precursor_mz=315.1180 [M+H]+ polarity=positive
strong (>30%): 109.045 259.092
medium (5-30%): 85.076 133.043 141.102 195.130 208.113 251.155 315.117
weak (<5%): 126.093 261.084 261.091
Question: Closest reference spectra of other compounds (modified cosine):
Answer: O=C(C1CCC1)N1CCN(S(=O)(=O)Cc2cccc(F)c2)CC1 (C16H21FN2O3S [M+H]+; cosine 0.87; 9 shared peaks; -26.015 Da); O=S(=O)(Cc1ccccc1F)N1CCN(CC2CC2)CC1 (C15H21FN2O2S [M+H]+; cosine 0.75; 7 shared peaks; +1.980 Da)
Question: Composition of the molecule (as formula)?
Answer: C14H19FN2O3S
Question: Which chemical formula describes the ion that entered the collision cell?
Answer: C14H20FN2O3S+
Question: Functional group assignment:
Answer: amide, sulfonamide, benzene ring, piperazine, aryl fluoride
Question: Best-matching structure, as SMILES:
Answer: CCC(=O)N1CCN(S(=O)(=O)Cc2cccc(F)c2)CC1
Question: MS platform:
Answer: Bruker timsTOF Pro 2
Question: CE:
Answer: 20 eV
Question: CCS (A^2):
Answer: 168.1
